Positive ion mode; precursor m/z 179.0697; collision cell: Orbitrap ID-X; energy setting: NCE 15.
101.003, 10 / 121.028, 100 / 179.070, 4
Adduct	[M+H]+
Neutral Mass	178.0630
Formula	C10H10O3
Groups	carboxylic acid; benzene ring
Name	2-CYCLOPROPOXYBENZOIC ACID
Smiles	c1ccc(OC2CC2)c(C(=O)O)c1
